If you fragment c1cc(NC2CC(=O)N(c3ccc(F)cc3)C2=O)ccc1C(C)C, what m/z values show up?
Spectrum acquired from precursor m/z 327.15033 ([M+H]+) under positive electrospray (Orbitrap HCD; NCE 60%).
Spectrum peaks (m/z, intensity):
strong (>30%): 120.08037 [C8H10N+] 93.05692 [C6H7N+]
medium (5-30%): 104.04906 [C7H6N+] 146.05966 [C9H8NO+] 146.09599 [C10H12N+] 135.10387 [C9H13N+]
weak (<5%): 150.03458 [C8H5FNO+] 94.06471 [C6H8N+] 164.05023 [C9H7FNO+] 122.03959 [C7H5FN+] 267.09290 [C16H12FN2O+] 147.09134 [C9H11N2+] 107.07254 [C7H9N+] 188.10677 [C12H14NO+]
